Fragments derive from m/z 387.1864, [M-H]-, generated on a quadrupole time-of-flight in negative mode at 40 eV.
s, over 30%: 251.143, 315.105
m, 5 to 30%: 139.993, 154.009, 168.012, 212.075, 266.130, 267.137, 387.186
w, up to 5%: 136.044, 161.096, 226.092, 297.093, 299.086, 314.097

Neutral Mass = 388.1933
Precursor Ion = C20H27N4O2S-
Fragments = 315.105 C16H17N3O2S-, 314.097 C16H16N3O2S-, 226.092 C11H16NO2S-, 212.075 C10H14NO2S-, 168.012 C7H6NO2S-, 136.044 C4H10NO2S-
Formula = C20H28N4O2S
Rdbe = 9
Groups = aniline nitrogen, sulfonamide, benzene ring, pyrimidine
Smiles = Cc1nc2c(c(NCc3ccc(S(=O)(=O)N(C)C(C)C)cc3)n1)CCCC2
